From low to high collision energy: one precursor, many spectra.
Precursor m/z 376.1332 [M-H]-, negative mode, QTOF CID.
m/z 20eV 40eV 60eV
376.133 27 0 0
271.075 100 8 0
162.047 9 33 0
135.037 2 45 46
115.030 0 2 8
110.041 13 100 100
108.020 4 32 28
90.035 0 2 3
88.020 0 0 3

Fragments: 271.075 C12H8FN6O-; 162.047 C8H5FN3-; 108.020 C4H2N3O-
Formula: C19H16FN7O
Name: 2-(4-fluorophenyl)-N-{1-[2-(pyridin-4-yl)ethyl]-1H-pyrazol-3-yl}-2H-1,2,3-triazole-4-carboxamide
Smiles: O=C(Nc1ccn(CCc2ccncc2)n1)c1cnn(-c2ccc(F)cc2)n1
